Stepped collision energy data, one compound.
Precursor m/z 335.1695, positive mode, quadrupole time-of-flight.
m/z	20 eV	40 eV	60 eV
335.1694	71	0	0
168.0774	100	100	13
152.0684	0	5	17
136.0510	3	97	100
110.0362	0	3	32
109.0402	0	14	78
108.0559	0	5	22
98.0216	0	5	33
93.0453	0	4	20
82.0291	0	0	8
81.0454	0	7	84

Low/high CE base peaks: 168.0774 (C7H10N3O2+) / 136.0510 (C6H6N3O+).
- Identify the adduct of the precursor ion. [M+H]+
- Formula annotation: C14H21F3N4O2
- SMILES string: COCCn1cc(NC(=O)N2CCC(C)CC2C(F)(F)F)cn1
